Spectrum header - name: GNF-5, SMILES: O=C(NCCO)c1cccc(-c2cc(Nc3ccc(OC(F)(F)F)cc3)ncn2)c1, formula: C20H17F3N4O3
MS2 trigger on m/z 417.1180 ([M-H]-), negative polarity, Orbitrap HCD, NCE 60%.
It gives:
41.998/163[CNO-]  61.988/122  84.990/999[CF3O-]  165.022/110  260.082/57[C16H10N3O-]  261.090/277  317.103/173  348.121/78
